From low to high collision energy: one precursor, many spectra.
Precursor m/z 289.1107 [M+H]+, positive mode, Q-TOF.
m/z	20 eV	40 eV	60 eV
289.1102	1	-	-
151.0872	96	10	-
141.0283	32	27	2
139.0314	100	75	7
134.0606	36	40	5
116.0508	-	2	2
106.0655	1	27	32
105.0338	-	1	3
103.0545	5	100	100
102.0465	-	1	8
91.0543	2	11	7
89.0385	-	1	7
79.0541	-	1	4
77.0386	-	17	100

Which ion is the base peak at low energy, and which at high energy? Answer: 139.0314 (C8H8Cl+) and 103.0545 (C8H7+), respectively.
Label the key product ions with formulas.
151.0872 C8H11N2O+, 139.0314 C8H8Cl+, 134.0606 C8H8NO+, 106.0655 C7H8N+, 103.0545 C8H7+, 91.0543 C7H7+, 77.0386 C6H5+
Formula:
C16H17ClN2O
Give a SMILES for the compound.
CC(NCc1ccc(C(N)=O)cc1)c1ccccc1Cl
